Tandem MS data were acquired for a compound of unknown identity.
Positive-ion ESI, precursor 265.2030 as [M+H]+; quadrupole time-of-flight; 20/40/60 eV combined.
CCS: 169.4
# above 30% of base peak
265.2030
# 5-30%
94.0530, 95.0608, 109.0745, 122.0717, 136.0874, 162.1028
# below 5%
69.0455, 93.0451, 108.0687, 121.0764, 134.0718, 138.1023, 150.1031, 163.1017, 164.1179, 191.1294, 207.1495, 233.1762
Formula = C14H24N4O
Groups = methoxy; tertiary amine; aniline nitrogen; piperazine; pyrimidine
Smiles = CCC(CN1CCN(c2ccnc(C)n2)CC1)OC
